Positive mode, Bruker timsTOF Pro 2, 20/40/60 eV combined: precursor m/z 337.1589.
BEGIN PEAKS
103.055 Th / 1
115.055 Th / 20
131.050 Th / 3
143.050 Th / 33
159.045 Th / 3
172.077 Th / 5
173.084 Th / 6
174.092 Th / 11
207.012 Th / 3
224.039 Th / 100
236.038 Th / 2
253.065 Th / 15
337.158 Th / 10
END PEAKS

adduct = [M+H]+
neutral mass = 336.1508
candidate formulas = C17H24N2O3S (+2.6 ppm), C13H24N2O8 (-4.9 ppm), C19H22F2O3 (-6.2 ppm), C11H24ClF3N4O2 (-7.0 ppm), C10H21FN8O2S (+7.1 ppm); 50 CHNOPSFCl formulas within 10 ppm
formula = C17H24N2O3S
fragments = 224.039 C10H10NO3S+; 143.050 C10H7O+; 115.055 C9H7+
groups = amide; sulfonamide; benzene ring
smiles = CC1(C)CN(C(=O)c2cc3c(c(S(N)(=O)=O)c2)CCC3)C1(C)C
